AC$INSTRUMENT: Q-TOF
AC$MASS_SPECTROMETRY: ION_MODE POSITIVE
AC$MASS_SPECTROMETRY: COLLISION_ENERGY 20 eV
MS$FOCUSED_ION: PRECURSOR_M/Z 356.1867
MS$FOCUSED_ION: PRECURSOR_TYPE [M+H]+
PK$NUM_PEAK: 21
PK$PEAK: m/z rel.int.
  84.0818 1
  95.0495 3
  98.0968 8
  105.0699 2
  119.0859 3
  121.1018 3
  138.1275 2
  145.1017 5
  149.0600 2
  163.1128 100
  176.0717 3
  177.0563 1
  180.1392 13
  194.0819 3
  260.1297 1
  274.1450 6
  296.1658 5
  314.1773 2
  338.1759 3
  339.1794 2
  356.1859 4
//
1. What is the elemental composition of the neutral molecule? C21H25NO4
2. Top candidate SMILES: Cc1ccc(C2CCCCCN2C(=O)CCc2ccc(C(=O)O)cc2)o1
